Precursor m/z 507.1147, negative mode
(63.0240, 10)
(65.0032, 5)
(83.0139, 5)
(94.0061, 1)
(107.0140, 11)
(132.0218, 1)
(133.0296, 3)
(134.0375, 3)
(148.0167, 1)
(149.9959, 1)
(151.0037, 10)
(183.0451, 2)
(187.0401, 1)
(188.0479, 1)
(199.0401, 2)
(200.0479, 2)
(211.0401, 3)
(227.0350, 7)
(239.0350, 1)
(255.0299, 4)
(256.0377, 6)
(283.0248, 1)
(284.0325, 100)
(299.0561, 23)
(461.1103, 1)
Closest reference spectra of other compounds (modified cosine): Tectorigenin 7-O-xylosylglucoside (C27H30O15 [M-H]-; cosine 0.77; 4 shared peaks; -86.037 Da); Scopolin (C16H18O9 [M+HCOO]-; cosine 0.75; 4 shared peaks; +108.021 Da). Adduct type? [M+HCOO]-. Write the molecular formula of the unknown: C22H22O11. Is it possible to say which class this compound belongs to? Phenylpropanoids and polyketides > Flavonoids. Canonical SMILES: COc1ccc(-c2cc(=O)c3c(O)cc(OC4OC(CO)C(O)C(O)C4O)cc3o2)cc1O. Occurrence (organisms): Ferulopsis hystrix, Galium verum, among others. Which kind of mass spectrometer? Orbitrap ID-X, MSn scans merged into one pseudo-MS2. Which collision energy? merged NCE 15/20/40/60.
